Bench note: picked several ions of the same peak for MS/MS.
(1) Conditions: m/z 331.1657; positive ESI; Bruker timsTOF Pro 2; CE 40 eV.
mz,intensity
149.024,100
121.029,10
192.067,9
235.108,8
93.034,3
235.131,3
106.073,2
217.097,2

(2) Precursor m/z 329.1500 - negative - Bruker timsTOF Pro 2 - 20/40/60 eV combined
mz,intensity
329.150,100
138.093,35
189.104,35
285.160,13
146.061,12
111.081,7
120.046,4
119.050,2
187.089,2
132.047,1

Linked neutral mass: 330.1584 from 331.1657 as [M+H]+; 330.1573 from 329.1500 as [M-H]-
{"formula": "C18H22N2O4", "fragments": "from the [M-H]- precursor, 285.160 C17H21N2O2-; 189.104 C11H13N2O-; 146.061 C9H8NO-; 138.093 C8H12NO-; 111.081 C7H11O-", "smiles": "O=C(O)c1cccc(C(=O)N2CCN(C(=O)C3CCCC3)CC2)c1"}
